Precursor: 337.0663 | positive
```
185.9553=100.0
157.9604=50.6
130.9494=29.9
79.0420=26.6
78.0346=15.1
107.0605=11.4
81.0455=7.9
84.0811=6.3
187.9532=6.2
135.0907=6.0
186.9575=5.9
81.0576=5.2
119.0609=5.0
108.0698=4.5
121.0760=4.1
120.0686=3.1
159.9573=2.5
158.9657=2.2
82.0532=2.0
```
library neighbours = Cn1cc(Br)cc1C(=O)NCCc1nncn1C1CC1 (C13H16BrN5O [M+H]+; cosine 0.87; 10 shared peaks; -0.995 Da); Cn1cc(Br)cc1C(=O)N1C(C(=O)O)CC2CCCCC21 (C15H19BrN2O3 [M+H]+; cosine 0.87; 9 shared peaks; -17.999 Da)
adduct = [M+H]+
neutral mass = 336.0586
formula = C14H17BrN4O
fragments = 185.9553 C6H5BrNO+; 157.9604 C5H5BrN+; 135.0907 C8H11N2+; 107.0605 C6H7N2+; 84.0811 C5H10N+; 81.0455 C4H5N2+; 79.0420 C5H5N+; 78.0346 C5H4N+
diagnostic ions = 84.0811 = tetrahydropyridinium (piperidine type)
smiles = Cn1cc(Br)cc1C(=O)N1CCCCC1c1ncc[nH]1
instrument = Bruker timsTOF Pro 2
collision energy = 60 eV
ccs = 171.7
